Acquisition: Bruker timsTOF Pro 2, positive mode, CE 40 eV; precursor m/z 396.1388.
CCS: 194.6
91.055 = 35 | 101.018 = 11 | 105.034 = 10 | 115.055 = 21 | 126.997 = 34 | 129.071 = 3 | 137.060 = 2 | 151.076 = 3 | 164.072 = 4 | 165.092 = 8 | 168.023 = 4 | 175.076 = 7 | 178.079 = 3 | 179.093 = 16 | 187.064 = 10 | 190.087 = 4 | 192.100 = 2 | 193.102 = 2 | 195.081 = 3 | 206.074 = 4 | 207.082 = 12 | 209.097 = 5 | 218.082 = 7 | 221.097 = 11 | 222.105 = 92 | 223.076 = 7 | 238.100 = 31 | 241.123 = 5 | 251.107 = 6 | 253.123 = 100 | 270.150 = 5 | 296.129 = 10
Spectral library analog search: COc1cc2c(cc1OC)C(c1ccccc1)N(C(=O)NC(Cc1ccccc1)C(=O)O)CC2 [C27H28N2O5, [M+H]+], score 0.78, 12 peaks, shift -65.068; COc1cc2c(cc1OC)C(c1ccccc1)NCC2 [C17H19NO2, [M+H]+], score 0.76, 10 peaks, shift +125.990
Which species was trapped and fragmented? [M+H]+
Formula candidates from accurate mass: C18H19F6NO2 (-1.2 ppm), C21H21N3O3S (+2.9 ppm), C15H29ClF3NOS2 (-4.0 ppm), C12H21N5O10 (+6.8 ppm), C13H28ClF2N3O2S2 (+9.0 ppm); 136 CHNOPSFCl formulas within 10 ppm
Neutral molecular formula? C21H21N3O3S
Assign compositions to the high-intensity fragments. 253.123 C17H17O2+; 126.997 C4H3N2OS+; 91.055 C7H7+
2D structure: COc1cc2c(cc1OC)C(c1ccccc1)N(C(=O)Nc1nccs1)CC2
